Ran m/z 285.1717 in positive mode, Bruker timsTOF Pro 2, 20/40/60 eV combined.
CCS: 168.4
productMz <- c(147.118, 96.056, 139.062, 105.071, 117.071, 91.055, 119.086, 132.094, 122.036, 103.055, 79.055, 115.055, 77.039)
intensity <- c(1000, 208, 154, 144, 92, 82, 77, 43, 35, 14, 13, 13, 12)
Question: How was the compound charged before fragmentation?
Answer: [M+H]+
Question: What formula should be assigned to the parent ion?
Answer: C16H21N4O+
Question: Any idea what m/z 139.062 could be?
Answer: C5H7N4O+
Question: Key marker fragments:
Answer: 91.055 = benzyl/tropylium
Question: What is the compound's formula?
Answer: C16H20N4O
Question: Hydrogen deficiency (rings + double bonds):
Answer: 9
Question: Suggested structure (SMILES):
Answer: CC(C)c1ccc(C(C)NC(=O)Nc2cccnn2)cc1
